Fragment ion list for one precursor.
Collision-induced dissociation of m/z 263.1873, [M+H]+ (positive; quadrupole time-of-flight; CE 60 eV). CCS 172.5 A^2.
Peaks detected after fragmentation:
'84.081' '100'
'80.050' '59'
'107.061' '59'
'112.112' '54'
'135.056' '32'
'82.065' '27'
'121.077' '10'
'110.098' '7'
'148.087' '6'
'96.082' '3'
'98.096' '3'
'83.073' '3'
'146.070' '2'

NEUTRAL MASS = 262.1794
PRECURSOR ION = C14H23N4O+
FRAGMENTS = 107.061 C6H7N2+, 84.081 C5H10N+, 80.050 C5H6N+
FORMULA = C14H22N4O
NAME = N-(1-ethylpiperidin-3-yl)-2,4-dimethylpyrimidine-5-carboxamide
SMILES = CCN1CCCC(NC(=O)c2cnc(C)nc2C)C1
